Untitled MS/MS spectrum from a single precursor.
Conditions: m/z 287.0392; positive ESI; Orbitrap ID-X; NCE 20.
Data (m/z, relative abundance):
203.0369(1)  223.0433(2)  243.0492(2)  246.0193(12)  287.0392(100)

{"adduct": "[M+H]+", "neutral_mass": "286.0321", "formula": "C12H9ClF2N2O2", "smiles": "Cc1nn(-c2cccc(Cl)c2)c(C(F)F)c1C(=O)O"}
